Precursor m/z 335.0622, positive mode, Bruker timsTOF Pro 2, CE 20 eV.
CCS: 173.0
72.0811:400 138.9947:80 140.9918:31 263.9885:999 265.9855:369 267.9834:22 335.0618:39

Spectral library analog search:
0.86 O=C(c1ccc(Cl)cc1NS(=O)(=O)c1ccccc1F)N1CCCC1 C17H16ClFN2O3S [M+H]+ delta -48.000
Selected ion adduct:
[M+H]+
What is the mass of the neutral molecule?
334.0543
State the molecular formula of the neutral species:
C16H15ClN2O2S
Main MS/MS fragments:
263.9885 C12H7ClNO2S+, 138.9947 C7H4ClO+, 72.0811 C4H10N+
Groups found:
amide; benzene ring; pyrrolidine; thiophene; aryl chloride
Elucidated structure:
O=C(Nc1sccc1C(=O)N1CCCC1)c1ccccc1Cl
